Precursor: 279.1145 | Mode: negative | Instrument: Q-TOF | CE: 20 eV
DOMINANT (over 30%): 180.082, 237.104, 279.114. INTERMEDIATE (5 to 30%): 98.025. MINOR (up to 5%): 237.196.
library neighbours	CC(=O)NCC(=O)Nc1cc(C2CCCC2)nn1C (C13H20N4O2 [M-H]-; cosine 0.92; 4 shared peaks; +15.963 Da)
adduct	[M-H]-
candidate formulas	C17H16N2O2 (+2.1 ppm), C9H17F5N2O2 (+2.7 ppm), C14H20ClF3 (+4.3 ppm), C16H21ClO2 (-4.4 ppm); 24 CHNOPSFCl formulas within 10 ppm
formula	C17H16N2O2
precursor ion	C17H15N2O2-
smiles	CC(=O)NCC(=O)Nc1ccc2c(c1)Cc1ccccc1-2
name	2-acetamido-N-(9H-fluoren-2-yl)acetamide
